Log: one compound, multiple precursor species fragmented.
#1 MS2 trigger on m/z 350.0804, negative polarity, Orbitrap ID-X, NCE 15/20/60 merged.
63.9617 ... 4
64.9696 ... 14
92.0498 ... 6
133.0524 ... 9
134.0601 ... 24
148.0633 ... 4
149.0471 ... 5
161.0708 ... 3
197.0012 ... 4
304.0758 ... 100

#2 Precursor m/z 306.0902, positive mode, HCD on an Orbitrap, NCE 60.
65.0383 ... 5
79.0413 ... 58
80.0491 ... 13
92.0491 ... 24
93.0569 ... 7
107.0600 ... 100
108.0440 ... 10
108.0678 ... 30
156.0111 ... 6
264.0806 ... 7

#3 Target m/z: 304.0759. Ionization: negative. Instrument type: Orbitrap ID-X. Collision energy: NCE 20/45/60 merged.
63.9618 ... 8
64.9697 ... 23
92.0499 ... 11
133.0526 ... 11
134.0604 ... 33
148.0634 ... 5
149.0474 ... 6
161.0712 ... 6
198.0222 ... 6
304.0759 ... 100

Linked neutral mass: 305.0822 from 350.0804 as [M+HCOO]-; 305.0829 from 306.0902 as [M+H]+; 305.0832 from 304.0759 as [M-H]-
Which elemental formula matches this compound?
C14H15N3O3S
Peak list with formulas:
from the [M+H]+ precursor, 108.0678 C6H8N2+, 107.0600 C6H7N2+, 92.0491 C6H6N+, 80.0491 C5H6N+, 79.0413 C5H5N+
Propose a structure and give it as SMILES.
CC(=O)Nc1ccc(S(=O)(=O)NCc2cccnc2)cc1
Can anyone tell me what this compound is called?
N-(4-{[(3-pyridinylmethyl)amino]sulfonyl}phenyl)acetamide
